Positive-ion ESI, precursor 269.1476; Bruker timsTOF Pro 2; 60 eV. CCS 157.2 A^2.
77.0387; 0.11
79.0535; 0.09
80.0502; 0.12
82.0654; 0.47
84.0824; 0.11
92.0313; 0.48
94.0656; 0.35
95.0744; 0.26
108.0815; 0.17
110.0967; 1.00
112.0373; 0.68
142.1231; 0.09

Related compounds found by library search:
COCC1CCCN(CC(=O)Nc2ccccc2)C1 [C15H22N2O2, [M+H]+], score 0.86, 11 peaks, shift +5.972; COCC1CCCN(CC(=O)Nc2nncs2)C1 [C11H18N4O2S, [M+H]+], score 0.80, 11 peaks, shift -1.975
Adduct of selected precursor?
[M+H]+
Which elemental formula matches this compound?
C11H19F3N2O2
Annotate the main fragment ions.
112.0373 C3H5F3N+; 110.0967 C7H12N+; 95.0744 C6H9N+; 94.0656 C6H8N+; 92.0313 C3H4F2N+; 84.0824 C5H10N+; 82.0654 C5H8N+; 77.0387 C6H5+
Any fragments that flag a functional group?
84.0824 = tetrahydropyridinium (piperidine type)
In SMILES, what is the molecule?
COCC1CCCN(CC(=O)NCC(F)(F)F)C1
